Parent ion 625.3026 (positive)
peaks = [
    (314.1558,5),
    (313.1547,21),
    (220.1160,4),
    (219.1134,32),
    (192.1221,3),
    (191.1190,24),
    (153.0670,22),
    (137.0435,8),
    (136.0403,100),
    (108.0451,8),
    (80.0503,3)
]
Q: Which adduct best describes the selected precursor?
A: [2M+H]+
Q: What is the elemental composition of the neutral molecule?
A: C18H20N2O3
Q: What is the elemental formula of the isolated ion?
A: C36H41N4O6+
Q: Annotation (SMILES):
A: Cn1ccc(C(=O)NC2CCCC2Oc2ccccc2)cc1=O
Q: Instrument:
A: Bruker timsTOF Pro 2
Q: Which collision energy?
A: 60 eV
Q: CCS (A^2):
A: 243.5
